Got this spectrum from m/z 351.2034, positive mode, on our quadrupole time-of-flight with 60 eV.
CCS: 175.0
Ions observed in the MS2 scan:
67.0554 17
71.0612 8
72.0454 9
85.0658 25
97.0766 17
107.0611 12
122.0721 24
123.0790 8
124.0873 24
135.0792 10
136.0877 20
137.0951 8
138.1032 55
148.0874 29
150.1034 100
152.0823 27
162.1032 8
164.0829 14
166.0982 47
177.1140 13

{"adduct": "[M+H]+", "neutral_mass": "350.1954", "precursor_ion": "C17H27N4O4+", "fragments": "166.0982 C8H12N3O+; 152.0823 C7H10N3O+; 150.1034 C8H12N3+; 148.0874 C8H10N3+; 138.1032 C7H12N3+; 124.0873 C6H10N3+; 122.0721 C6H8N3+; 85.0658 C5H9O+", "formula": "C17H26N4O4", "rdbe": "7", "groups": "amide, aniline nitrogen, morpholine, pyrimidine", "smiles": "n1ccc(C2CN(C(=O)COCC3CCCO3)CCO2)nc1N(C)C"}
